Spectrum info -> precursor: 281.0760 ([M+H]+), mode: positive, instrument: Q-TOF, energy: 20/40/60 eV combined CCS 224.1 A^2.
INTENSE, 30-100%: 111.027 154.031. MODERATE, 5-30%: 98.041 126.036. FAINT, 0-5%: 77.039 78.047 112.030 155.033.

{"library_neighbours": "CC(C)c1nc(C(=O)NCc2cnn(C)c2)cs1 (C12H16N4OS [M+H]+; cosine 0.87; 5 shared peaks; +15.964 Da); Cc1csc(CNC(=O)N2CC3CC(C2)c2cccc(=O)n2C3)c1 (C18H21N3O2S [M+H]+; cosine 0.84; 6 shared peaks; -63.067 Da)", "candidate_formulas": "C13H13FN2O2S (+2.0 ppm), C8H9ClN10 (-4.6 ppm), C8H14ClFN6S (+5.0 ppm), C11H17ClO6 (-9.4 ppm); 43 CHNOPSFCl formulas within 10 ppm", "formula": "C13H13FN2O2S", "precursor_ion": "C13H14FN2O2S+", "fragments": "154.031 C7H5FNO2+; 126.036 C6H5FNO+; 98.041 C5H5FN+", "name": "2-(5-fluoro-2-oxo-1,2-dihydropyridin-1-yl)-N-[(3-methylthiophen-2-yl)methyl]acetamide", "smiles": "Cc1ccsc1CNC(=O)Cn1cc(F)ccc1=O"}
